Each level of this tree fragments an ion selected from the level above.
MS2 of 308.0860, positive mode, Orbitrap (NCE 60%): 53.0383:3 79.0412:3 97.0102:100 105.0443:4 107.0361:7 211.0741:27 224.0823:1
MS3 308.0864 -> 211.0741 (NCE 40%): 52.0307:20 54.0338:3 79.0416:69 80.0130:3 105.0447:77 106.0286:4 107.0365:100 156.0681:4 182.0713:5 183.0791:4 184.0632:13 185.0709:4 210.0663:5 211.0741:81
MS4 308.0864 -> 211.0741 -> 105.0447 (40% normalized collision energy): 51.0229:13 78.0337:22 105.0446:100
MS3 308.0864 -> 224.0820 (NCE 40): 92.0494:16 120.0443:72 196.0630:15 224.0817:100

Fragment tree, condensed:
C17H14N3OS+ -(C5H5S)-> C12H9N3O+ -(C6H4NO)-> C6H5N2+
C17H14N3OS+ -(C4H4S)-> C13H10N3O+
Question: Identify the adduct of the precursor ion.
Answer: [M+H]+
Question: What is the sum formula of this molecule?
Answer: C17H13N3OS
Question: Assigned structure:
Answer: c1cncc(-c2nc3cc(NCc4cccs4)ccc3o2)c1
